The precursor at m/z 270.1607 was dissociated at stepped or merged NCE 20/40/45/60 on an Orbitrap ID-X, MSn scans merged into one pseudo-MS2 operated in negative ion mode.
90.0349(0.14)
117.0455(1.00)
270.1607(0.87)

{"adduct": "[M-H]-", "neutral_mass": "271.1685", "candidate_formulas": "C16H21N3O (-1.8 ppm), C8H23ClFN7 (-2.9 ppm), C11H21F4N3 (+3.0 ppm), C9H18FN9 (+3.9 ppm)", "formula": "C16H21N3O", "smiles": "CC1(C)CCC(NC(=O)c2ccc3cncn3c2)CC1", "name": "N-(4,4-dimethylcyclohexyl)imidazo[1,5-a]pyridine-6-carboxamide"}
